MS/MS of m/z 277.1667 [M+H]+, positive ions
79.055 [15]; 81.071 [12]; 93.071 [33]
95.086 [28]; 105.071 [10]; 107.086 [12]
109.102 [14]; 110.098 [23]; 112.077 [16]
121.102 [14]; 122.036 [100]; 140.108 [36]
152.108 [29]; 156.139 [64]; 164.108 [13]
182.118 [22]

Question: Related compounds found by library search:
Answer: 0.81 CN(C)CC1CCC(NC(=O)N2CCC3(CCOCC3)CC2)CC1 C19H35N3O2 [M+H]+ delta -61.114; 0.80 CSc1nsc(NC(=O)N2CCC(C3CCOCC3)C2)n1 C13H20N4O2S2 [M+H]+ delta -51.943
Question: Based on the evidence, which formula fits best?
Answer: C14H20N4O2
Question: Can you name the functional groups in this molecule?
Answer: urea, piperidine
Question: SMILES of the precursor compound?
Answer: C1CN(C(=O)Nc2cccnn2)CCC12CCOCC2
Question: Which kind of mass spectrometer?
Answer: Bruker timsTOF Pro 2
Question: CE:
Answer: 40 eV
Question: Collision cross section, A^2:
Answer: 168.7
